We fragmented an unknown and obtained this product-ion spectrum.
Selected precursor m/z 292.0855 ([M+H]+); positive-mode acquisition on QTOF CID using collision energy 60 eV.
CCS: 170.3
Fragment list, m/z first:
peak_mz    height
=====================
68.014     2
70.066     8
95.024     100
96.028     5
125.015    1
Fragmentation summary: 95.024 C4H3N2O+; 70.066 C4H8N+
Which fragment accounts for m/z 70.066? C4H8N+
Formula: C14H14ClN3O2
Calculate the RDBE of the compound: 9
Canonical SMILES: O=C(c1cn[nH]c1)N1CCC(Oc2cccc(Cl)c2)C1
